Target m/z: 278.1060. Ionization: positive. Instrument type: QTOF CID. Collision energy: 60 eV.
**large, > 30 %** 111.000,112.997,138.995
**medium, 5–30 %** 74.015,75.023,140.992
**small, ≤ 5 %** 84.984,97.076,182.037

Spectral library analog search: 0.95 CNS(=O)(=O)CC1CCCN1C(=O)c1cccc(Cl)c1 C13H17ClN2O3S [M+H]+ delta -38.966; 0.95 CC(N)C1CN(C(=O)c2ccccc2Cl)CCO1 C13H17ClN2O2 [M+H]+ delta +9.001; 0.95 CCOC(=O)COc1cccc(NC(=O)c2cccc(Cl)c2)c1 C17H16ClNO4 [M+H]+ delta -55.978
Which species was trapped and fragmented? [M+H]+
Formula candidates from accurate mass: C14H16ClN3O (+1.9 ppm), C11H17ClFN3O2 (-2.2 ppm), C12H21ClNO2P (-4.0 ppm), C7H13ClFN9 (+7.5 ppm); 26 CHNOPSFCl formulas within 10 ppm
From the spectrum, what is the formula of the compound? C14H16ClN3O
Fragment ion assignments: 138.995 C7H4ClO+; 111.000 C6H4Cl+; 75.023 C6H3+; 74.015 C6H2+
What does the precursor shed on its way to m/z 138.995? C7H13N3
Anyone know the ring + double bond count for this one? 8
Suggested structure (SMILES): Cc1cc(C)n(CCNC(=O)c2ccccc2Cl)n1
